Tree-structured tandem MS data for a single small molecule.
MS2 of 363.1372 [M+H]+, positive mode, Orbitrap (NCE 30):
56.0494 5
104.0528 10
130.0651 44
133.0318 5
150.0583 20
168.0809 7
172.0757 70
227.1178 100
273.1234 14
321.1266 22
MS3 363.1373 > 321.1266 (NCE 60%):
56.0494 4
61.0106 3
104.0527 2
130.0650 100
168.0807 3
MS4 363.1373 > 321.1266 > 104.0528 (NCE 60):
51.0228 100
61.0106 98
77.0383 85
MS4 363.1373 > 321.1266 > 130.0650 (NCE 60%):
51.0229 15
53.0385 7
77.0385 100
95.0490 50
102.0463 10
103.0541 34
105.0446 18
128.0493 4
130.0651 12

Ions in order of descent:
C18H23N2O4S+ -(C2H2O)-> C16H21N2O3S+ -(C12H11NO3)-> C4H10NS+
C18H23N2O4S+ -(C2H2O)-> C16H21N2O3S+ -(C7H13NO3S)-> C9H8N+
Best-fit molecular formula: C18H22N2O4S. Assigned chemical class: Organic acids and derivatives > Carboxylic acids and derivatives > Amino acids, peptides, and analogues. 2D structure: CSCCC(NC(=O)CCn1cc(C(C)=O)c2ccccc21)C(=O)O.
